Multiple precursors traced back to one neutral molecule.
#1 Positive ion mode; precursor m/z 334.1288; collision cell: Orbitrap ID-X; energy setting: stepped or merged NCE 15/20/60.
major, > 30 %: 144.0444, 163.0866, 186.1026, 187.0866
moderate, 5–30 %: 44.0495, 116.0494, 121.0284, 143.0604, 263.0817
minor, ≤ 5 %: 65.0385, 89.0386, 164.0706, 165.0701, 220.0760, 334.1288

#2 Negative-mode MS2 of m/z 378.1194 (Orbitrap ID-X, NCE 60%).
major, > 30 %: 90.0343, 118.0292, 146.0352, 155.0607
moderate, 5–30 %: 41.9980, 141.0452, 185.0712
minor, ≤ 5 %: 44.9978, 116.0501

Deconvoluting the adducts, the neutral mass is 333.1215 from 334.1288 as [M+H]+, 333.1212 from 378.1194 as [M+HCOO]-.
{"formula": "C18H15N5O2", "fragments": "from the [M+H]+ precursor, 187.0866 C11H11N2O+; 144.0444 C9H6NO+; 143.0604 C9H7N2+; 116.0494 C8H6N+; 44.0495 C2H6N+", "smiles": "O=C(NCCn1nnc2ccccc2c1=O)c1c[nH]c2ccccc12"}
